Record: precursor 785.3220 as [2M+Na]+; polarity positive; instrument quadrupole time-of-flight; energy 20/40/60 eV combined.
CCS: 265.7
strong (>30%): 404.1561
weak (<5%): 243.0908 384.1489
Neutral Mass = 381.1664
Formula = C19H22F3N3O2
Fragments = 243.0908 C12H13FN2NaO+
Smiles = O=C(NCC1CCCC1(F)F)N1CCC(c2noc3cc(F)ccc23)CC1
